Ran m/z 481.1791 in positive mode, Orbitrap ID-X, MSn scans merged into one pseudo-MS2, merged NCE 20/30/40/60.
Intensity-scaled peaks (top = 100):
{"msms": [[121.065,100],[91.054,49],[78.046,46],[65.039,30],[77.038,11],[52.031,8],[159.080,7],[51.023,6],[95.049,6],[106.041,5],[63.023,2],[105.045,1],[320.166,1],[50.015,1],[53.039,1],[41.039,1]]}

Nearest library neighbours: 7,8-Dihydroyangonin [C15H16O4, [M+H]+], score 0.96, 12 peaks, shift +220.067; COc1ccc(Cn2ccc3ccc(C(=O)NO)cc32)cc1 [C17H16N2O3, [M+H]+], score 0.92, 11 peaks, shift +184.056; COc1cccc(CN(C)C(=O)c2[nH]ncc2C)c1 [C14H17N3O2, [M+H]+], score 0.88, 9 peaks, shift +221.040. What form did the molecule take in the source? [M+H]+. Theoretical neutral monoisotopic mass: 480.1719. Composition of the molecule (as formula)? C26H28N2O5S. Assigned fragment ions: 159.080 C11H11O+; 121.065 C8H9O+; 95.049 C6H7O+; 91.054 C7H7+; 78.046 C6H6+; 77.038 C6H5+; 65.039 C5H5+; 52.031 C4H4+. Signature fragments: 91.054 = benzyl/tropylium; 77.038 = phenyl. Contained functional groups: amide; sulfone; methoxy; benzene ring. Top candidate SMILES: C1CCCc2cc(-c3cc(C(=O)N(Cc4cccc(OC)c4)C4CCS(=O)(=O)C4)no3)ccc21.
